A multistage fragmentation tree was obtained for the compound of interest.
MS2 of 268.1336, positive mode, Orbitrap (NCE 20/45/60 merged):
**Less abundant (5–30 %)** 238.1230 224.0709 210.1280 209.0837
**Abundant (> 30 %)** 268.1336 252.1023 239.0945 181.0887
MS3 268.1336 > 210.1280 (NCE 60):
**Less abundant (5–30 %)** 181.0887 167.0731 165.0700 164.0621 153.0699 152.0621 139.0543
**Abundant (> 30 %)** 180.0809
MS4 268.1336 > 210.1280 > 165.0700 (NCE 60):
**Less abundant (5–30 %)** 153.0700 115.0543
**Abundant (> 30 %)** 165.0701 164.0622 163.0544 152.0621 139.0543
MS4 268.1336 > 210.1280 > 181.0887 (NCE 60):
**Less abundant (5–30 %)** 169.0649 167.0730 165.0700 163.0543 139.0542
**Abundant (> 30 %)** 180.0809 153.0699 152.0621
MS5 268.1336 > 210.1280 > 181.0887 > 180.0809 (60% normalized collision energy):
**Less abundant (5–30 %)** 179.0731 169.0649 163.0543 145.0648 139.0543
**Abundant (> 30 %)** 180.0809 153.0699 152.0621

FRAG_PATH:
C17H18NO2+ -(C2H2O2)-> C15H16N+ -(C2H7N)-> C13H9+
C17H18NO2+ -(C2H2O2)-> C15H16N+ -(C2H5)-> C13H11N+ -(H)-> C13H10N+
Adduct: [M+H]+
Formula: C17H17NO2
Smiles: CCc1cccc2c1N(C)Cc1cc3c(cc1-2)OCO3
Name: HLY78
